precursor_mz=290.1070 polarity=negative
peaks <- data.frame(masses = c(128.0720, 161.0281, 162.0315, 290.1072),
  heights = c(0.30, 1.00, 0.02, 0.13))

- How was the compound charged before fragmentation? [M-H]-
- Neutral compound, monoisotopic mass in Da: 291.1140
- Molecular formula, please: C12H21NO5S
- Detected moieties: carboxylic acid; amide; sulfone; piperidine
- Assigned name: 1-[2-(2-methylpropane-2-sulfonyl)acetyl]piperidine-4-carboxylic acid
- Tentative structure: C1CN(C(=O)CS(=O)(=O)C(C)(C)C)CCC1C(=O)O
- Instrument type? Bruker timsTOF Pro 2
- Energy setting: 20 eV
- Collision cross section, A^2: 171.3
